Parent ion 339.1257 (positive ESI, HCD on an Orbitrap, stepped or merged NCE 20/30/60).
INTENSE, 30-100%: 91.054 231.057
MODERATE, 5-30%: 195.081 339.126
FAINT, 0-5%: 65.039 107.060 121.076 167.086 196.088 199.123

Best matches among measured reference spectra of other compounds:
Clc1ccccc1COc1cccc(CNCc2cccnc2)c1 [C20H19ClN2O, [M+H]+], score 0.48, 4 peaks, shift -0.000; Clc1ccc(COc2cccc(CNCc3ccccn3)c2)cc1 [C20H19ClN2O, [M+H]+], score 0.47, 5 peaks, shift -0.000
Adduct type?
[M+H]+
Predicted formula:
C20H19ClN2O
Parent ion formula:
C20H20ClN2O+
Write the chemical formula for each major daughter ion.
231.057 C14H12ClO+, 199.123 C13H15N2+, 195.081 C14H11O+, 91.054 C7H7+
What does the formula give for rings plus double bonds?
12
Functional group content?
secondary amine, benzene ring, pyridine, aryl chloride
Proposed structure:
Clc1ccc(OCc2ccccc2)c(CNCc2ccncc2)c1
